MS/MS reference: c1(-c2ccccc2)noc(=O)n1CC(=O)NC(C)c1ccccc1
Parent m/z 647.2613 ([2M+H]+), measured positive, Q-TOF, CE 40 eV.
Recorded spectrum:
103.0553 5 <C8H7+>, 105.0701 100 <C8H9+>, 119.0599 9 <C7H7N2+>, 131.0613 14 <C8H7N2+>, 148.0874 70, 176.0823 10 <C9H10N3O+>, 220.0721 84 <C10H10N3O3+>, 324.1338 16 <C18H18N3O3+>
